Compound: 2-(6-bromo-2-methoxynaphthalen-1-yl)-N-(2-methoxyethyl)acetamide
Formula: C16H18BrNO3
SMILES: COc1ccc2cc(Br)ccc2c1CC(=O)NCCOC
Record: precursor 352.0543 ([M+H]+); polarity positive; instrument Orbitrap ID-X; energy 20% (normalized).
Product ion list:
44.0495; 0.12 "C2H6N+",
76.0756; 1.00 "C3H10NO+",
248.9907; 0.48 "C12H10BrO+",
320.0279; 0.13 "C15H15BrNO2+",
352.0540; 0.08 "C16H19BrNO3+"
